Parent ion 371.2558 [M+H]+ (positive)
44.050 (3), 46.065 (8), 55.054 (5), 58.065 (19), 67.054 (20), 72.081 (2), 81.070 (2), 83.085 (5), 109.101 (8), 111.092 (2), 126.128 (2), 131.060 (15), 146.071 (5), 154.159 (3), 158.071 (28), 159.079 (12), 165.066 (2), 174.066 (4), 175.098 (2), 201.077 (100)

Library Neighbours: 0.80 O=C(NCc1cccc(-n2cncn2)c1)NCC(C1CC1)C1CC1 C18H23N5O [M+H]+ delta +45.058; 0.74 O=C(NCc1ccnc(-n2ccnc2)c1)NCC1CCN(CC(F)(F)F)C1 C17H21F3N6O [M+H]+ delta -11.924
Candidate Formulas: C12H32ClFN10 (+0.3 ppm), C22H33F3O (+0.5 ppm), C20H30N6O (+1.1 ppm), C20H38N2S2 (+2.4 ppm), C19H34F4O2 (-2.6 ppm); 13 CHNOPSFCl formulas within 5 ppm
Formula: C20H30N6O
Fragments: 201.077 C10H9N4O+, 159.079 C9H9N3+, 158.071 C9H8N3+, 67.054 C5H7+, 58.065 C3H8N+
Smiles: CN(C)C(CNC(=O)NCc1ccc(-n2ccnc2)nc1)C1CCCCC1
Instrument: Orbitrap ID-X
Collision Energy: NCE 60
